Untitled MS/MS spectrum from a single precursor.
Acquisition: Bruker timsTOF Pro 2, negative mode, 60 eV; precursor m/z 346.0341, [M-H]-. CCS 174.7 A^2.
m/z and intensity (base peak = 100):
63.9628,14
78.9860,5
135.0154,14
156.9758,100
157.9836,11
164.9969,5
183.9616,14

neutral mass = 347.0417
precursor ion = C14H17ClNO3S2-
fragments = 183.9616 C7H3ClNOS-, 164.9969 C8H4ClNO-, 157.9836 C6H5ClNS-, 135.0154 C7H5NS-, 78.9860 CH3O2S-, 63.9628 O2S-
formula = C14H18ClNO3S2
rdbe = 6
groups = amide, sulfone, thioether, benzene ring, aryl chloride
smiles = CC1CCN(C(=O)CCS(C)(=O)=O)c2cc(Cl)ccc2S1
name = 1-(7-chloro-2-methyl-2,3,4,5-tetrahydro-1,5-benzothiazepin-5-yl)-3-methanesulfonylpropan-1-one
